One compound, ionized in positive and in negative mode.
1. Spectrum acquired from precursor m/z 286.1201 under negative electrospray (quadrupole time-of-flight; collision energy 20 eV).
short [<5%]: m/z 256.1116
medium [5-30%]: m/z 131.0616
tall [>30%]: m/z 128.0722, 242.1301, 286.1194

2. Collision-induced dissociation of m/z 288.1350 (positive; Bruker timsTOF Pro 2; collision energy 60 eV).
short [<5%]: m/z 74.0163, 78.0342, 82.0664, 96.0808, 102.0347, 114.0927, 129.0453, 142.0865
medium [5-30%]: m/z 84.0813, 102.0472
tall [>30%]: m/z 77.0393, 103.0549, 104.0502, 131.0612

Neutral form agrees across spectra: 287.1274 from 286.1201 as [M-H]-; 287.1277 from 288.1350 as [M+H]+.
formula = C15H17N3O3
fragments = from the [M+H]+ precursor, 142.0865 C7H12NO2+; 131.0612 C8H7N2+; 104.0502 C7H6N+; 84.0813 C5H10N+; 77.0393 C6H5+
smiles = c12ccccc1cnn2CC(=O)N1CCC(C)(C(=O)O)C1
